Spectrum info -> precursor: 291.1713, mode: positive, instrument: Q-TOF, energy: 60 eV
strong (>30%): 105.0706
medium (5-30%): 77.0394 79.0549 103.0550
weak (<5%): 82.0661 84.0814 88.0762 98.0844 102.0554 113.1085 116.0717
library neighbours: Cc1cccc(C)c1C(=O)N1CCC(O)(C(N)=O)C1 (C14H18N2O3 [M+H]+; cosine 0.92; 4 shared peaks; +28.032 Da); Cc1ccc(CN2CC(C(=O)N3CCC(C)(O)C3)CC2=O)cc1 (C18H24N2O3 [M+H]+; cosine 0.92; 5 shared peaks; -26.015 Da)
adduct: [M+H]+
formula: C16H22N2O3
precursor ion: C16H23N2O3+
fragments: 113.1085 C6H13N2+; 105.0706 C8H9+; 103.0550 C8H7+; 79.0549 C6H7+; 77.0394 C6H5+
smiles: N1(C(=O)C(C)c2ccccc2)CCCN(CC(=O)O)CC1
